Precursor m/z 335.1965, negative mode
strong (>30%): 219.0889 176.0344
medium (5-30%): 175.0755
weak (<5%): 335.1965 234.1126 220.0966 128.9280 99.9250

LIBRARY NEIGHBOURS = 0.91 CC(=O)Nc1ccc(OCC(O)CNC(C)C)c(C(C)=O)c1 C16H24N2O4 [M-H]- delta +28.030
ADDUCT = [M-H]-
NEUTRAL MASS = 336.2049
FORMULA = C18H28N2O4
FRAGMENTS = 219.0889 C12H13NO3-, 176.0344 C9H6NO3-, 175.0755 C11H11O2-
CLASS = Carbonyl compounds
NAME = acebutolol
SMILES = CCCC(=O)Nc1ccc(OCC(O)CNC(C)C)c(C(C)=O)c1
INSTRUMENT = Orbitrap ID-X
COLLISION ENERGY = NCE 30
